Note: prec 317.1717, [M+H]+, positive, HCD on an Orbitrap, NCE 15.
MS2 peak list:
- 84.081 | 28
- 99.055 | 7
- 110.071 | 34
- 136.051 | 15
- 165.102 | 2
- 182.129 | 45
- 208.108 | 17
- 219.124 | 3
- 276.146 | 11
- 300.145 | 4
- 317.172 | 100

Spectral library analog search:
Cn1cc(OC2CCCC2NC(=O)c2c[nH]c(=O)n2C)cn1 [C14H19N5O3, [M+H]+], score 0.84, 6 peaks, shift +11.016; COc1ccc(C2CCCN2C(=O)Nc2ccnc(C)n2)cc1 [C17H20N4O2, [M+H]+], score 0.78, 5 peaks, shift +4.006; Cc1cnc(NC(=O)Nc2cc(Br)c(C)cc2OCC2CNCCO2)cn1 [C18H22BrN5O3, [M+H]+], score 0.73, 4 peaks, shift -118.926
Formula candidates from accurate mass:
C11H25FN2O7 (-0.5 ppm), C15H20N6O2 (-1.1 ppm), C10H21ClN10 (+1.6 ppm); 13 CHNOPSFCl formulas within 5 ppm
Formula:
C15H20N6O2
Annotation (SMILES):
Cc1ncc(NC(=O)NC2CCCC2Oc2cnn(C)c2)cn1
